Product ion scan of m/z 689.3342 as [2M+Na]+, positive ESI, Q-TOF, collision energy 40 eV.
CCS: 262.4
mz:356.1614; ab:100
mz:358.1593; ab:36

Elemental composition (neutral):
C17H24ClN5
Identify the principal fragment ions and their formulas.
356.1614 C17H24ClN5Na+
